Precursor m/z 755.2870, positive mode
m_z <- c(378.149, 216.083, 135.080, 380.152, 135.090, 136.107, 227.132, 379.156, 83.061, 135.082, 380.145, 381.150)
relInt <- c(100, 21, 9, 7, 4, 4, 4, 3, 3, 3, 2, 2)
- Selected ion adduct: [2M+H]+
- Mass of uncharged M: 377.1409
- Anyone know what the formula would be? C18H23N3O4S
- Compound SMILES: C1CN(C(=O)C(C)c2cccc(OC)c2)C(c2cnn(C)c2)CS1(=O)=O
- Which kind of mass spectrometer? Bruker timsTOF Pro 2
- CE: 20/40/60 eV combined
